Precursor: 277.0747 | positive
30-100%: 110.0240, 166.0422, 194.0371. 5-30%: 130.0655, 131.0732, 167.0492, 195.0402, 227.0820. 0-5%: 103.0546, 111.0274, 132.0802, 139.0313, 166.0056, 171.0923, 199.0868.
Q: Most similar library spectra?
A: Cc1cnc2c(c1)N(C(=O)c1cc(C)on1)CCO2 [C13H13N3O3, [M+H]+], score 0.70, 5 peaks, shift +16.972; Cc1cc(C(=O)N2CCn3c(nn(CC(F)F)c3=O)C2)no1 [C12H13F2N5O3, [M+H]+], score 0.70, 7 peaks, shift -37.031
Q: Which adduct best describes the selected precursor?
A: [M+H]+
Q: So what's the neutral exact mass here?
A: 276.0666
Q: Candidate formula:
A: C14H13ClN2O2
Q: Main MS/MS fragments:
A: 227.0820 C13H11N2O2+; 194.0371 C10H9ClNO+; 171.0923 C11H11N2+; 166.0422 C9H9ClN+; 166.0056 C8H5ClNO+; 131.0732 C9H9N+; 130.0655 C9H8N+; 110.0240 C5H4NO2+
Q: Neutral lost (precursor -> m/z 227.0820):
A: CH3Cl
Q: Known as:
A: 8-chloro-1-(5-methyl-1,2-oxazole-3-carbonyl)-1,2,3,4-tetrahydroquinoline
Q: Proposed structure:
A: Cc1cc(C(=O)N2CCCc3cccc(Cl)c32)no1
Q: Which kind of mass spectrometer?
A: Bruker timsTOF Pro 2
Q: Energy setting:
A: 40 eV
Q: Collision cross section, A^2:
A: 155.2
